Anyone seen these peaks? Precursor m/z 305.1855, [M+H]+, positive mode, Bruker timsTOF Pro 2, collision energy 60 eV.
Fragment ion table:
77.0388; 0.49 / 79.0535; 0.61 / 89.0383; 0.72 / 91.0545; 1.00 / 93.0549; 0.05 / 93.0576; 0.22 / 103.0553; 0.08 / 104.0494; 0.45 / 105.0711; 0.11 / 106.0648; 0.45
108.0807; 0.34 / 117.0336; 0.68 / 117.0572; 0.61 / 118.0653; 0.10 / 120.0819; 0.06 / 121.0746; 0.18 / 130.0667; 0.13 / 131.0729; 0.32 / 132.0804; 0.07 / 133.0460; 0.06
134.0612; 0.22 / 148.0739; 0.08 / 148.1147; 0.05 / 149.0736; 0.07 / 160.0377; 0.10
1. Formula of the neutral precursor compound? C17H24N2O3
2. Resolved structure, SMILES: CCC(OC1CCCC1)C(=O)Nc1cc(C(N)=O)ccc1C
3. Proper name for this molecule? 3-[2-(cyclopentyloxy)butanamido]-4-methylbenzamide
